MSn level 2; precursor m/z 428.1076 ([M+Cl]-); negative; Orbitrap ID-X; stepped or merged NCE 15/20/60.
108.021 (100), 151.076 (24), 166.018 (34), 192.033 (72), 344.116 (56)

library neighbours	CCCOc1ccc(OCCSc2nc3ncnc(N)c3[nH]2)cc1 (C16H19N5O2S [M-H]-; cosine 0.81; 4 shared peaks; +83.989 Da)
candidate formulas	C10H28ClN7O3S2 (-0.4 ppm), C12H29Cl2N5O3S (+3.5 ppm), C23H23NO3S (-4.2 ppm), C17H22F3NO6 (-4.4 ppm), C12H28NO11P (-4.6 ppm); 64 CHNOPSFCl formulas within 5 ppm
formula	C23H23NO3S
smiles	c1cc(C(=O)NCC2(O)CCCc3cc(OC)ccc32)ccc1-c1ccsc1
